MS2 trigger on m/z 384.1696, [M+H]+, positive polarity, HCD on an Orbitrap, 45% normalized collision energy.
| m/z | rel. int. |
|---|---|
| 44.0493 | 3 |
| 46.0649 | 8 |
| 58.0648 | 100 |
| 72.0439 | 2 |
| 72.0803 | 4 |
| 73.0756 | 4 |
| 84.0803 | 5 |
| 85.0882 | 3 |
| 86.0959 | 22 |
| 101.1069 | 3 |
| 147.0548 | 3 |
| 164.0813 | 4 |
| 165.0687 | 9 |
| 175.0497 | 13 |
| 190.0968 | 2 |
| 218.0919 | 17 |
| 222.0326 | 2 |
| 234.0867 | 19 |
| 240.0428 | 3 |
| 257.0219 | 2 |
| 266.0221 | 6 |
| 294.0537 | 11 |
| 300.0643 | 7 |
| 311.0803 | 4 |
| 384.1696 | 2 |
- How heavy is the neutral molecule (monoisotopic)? 383.1627
- Report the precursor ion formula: C16H26N5O4S+
- Peak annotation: 294.0537 C12H12N3O4S+, 86.0959 C5H12N+, 58.0648 C3H8N+
- Peak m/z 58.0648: C3H8N+
- Neutral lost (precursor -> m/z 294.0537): C4H14N2
- Key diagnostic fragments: 58.0648 = dimethyliminium
- Which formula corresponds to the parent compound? C16H25N5O4S
- Anyone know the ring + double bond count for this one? 7
- Functional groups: amide, tertiary amine, sulfonamide, furan, pyrazole
- Proposed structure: c1(-c2cc(S(=O)(=O)NCCCN(C)C)c(C)o2)[nH]ncc1C(=O)N(C)C
- Common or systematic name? 5-(4-{[3-(DIMETHYLAMINO)PROPYL]SULFAMOYL}-5-METHYLFURAN-2-YL)-N,N-DIMETHYL-1H-PYRAZOLE-4-CARBOXAMIDE
